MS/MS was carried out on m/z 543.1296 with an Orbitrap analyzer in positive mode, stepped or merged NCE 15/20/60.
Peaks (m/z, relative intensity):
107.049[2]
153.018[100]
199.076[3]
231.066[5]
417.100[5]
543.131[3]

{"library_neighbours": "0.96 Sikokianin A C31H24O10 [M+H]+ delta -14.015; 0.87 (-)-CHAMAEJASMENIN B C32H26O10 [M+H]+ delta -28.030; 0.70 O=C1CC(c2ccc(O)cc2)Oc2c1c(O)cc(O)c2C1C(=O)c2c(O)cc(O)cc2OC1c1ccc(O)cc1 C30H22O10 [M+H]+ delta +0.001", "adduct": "[M+H]+", "formula": "C30H22O10", "np_class": "Shikimates and Phenylpropanoids / Flavonoids / Flavanones", "smiles": "O=C1c2c(O)cc(O)cc2OC(c2ccc(O)cc2)C1C1C(=O)c2c(O)cc(O)cc2OC1c1ccc(O)cc1", "name": "Chamaejasmine", "main_family": "Thymelaeaceae"}
